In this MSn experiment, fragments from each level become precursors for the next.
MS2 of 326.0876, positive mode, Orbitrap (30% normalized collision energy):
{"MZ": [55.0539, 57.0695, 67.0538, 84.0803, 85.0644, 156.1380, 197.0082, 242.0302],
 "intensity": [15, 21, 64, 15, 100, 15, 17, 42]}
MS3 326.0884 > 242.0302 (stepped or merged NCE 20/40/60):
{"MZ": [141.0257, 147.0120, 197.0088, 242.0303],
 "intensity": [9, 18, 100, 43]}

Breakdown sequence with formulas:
C12H16ClF3N3O2+ -(C5H8O)-> C7H8ClF3N3O+
Adduct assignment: [M+H]+. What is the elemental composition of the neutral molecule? C12H15ClF3N3O2. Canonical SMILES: Cc1c(Cl)c(C(F)(F)F)nn1CC(=O)NCC1CCCO1. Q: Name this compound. 2-[4-chloro-5-methyl-3-(trifluoromethyl)-1H-pyrazol-1-yl]-N-(tetrahydro-2-furanylmethyl)acetamide.
